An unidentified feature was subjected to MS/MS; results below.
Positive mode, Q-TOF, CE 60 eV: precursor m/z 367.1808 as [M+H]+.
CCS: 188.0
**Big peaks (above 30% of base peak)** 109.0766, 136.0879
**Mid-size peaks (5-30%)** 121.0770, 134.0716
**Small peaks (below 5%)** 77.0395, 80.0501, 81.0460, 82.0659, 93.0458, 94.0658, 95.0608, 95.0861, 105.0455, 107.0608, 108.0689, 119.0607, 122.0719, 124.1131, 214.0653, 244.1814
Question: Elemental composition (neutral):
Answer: C17H26N4O3S
Question: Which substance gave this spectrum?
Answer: 6-{5-methanesulfonyl-1-methyl-1H,4H,5H,6H,7H-pyrazolo[4,3-c]pyridine-4-carbonyl}-6-azaspiro[2.6]nonane
Question: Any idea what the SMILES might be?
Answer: Cn1ncc2c1CCN(S(C)(=O)=O)C2C(=O)N1CCCC2(CC1)CC2
